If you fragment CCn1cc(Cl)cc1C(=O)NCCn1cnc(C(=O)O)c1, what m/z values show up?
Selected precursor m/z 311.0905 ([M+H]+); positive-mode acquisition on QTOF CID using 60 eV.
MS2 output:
65.0396 ... 5
72.9848 ... 5
92.0499 ... 15 C6H6N+
93.0576 ... 27 C6H7N+
99.0004 ... 4 C5H4Cl+
99.9953 ... 32 C4H3ClN+
101.0157 ... 13
111.9957 ... 4 C5H3ClN+
113.0032 ... 6
120.0450 ... 2 C7H6NO+
127.9902 ... 53 C5H3ClNO+
128.0267 ... 25 C6H7ClN+
130.0063 ... 2 C5H5ClNO+
138.0109 ... 6 C7H5ClN+
140.9985 ... 2
156.0218 ... 100 C7H7ClNO+
CCS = 173.2
